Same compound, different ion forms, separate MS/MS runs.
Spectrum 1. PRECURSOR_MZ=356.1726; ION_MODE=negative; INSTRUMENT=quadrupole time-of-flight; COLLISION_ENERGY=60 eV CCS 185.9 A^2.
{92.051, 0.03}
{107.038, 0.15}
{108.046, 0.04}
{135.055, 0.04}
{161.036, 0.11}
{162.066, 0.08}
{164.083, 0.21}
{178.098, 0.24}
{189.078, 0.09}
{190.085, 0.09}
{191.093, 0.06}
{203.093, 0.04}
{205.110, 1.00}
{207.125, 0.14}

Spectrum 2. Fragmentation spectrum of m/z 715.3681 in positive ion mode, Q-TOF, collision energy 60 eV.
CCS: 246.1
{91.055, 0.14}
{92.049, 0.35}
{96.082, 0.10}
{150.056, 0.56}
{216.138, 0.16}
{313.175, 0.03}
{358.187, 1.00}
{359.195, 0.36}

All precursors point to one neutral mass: 357.1799 from 356.1726 as [M-H]-; 357.1804 from 715.3681 as [2M+H]+.
formula	C18H23N5O3
fragments	from the [2M+H]+ precursor, 358.187 C18H24N5O3+, 150.056 C8H8NO2+, 96.082 C6H10N+, 92.049 C6H6N+
smiles	COc1cncc(C(=O)N2CCC(c3cc(O)nc(N(C)C)n3)C2)c1C
name	2-(dimethylamino)-6-[1-(5-methoxy-4-methylpyridine-3-carbonyl)pyrrolidin-3-yl]pyrimidin-4-ol
